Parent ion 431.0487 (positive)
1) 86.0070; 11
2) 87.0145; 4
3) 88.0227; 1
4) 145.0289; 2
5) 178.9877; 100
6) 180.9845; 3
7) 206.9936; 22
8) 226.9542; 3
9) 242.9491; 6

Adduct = [M+H]+
Neutral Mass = 430.0399
Candidate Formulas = C16H22ClF2O3PS2 (+2.2 ppm), C15H18ClF3N2O3S2 (+3.4 ppm), C10H13ClF2N8O5S (+6.5 ppm), C12H17F6N2O2PS2 (+9.5 ppm); 354 CHNOPSFCl formulas within 10 ppm
Formula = C15H18ClF3N2O3S2
Fragments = 226.9542 C7H3ClF3OS+
Smiles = CC(C)(C)NC(=O)C1CSCN1S(=O)(=O)c1ccc(Cl)c(C(F)(F)F)c1
Instrument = Bruker timsTOF Pro 2
Collision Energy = 60 eV
Ccs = 190.4
